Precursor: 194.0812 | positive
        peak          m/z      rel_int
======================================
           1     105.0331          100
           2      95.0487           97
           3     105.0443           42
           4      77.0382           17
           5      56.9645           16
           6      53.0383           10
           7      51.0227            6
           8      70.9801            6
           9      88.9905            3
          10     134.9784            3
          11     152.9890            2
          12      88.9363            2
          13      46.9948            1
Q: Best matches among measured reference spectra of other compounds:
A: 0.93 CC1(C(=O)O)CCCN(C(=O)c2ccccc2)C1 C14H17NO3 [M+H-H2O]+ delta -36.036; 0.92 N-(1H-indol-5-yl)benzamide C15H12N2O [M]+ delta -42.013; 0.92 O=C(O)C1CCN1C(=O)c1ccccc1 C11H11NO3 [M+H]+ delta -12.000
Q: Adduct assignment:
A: [M+H]+
Q: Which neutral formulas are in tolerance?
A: C10H11NO3 (+0.2 ppm), C8H13F2NS (+1.3 ppm), C5H12ClN5O (+4.6 ppm)
Q: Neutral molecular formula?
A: C10H11NO3
Q: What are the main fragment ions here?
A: 105.0331 C7H5O+; 77.0382 C6H5+
Q: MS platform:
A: Orbitrap ID-X
Q: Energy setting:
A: NCE 60%
